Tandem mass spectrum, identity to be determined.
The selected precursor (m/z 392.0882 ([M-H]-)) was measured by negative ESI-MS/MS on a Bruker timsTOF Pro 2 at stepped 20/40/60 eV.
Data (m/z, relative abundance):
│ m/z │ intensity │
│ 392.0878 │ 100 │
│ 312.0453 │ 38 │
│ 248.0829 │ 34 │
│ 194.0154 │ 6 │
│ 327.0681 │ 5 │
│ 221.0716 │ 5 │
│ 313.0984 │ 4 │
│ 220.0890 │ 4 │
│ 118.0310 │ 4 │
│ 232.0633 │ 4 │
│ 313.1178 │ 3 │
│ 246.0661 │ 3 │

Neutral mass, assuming [M-H]-: 392.0882 + 1.0073 = 393.0955 Da.
167 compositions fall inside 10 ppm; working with C18H17F2N3O3S (-1.0 ppm; RDBE 11).
Observed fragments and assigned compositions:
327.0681 C16H13N3O3S-, loss of C2H3F2
312.0453 C15H10N3O3S-, loss of C3H6F2
248.0829 C15H10N3O-, loss of C3H6F2O2S
246.0661 C15H8N3O-, loss of C3H8F2O2S
Formula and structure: C18H17F2N3O3S; CS(=O)(=O)c1ccc2ncnc(NCc3cccc(OCC(F)F)c3)c2c1
